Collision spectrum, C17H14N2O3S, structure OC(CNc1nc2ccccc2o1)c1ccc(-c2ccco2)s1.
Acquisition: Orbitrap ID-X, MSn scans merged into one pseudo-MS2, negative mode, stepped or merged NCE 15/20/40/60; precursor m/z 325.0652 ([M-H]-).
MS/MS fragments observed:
40.006	3
56.980	5
65.998	6
90.035	2	C6H4N-
104.038	7	C6H4N2-
105.022	2
118.029	22	C7H4NO-
132.032	100	C7H4N2O-
134.024	4
147.056	2	C8H7N2O-
148.040	3
149.006	3	C8H5OS-
175.050	54	C9H7N2O2-
325.063	4	C17H13N2O3S-
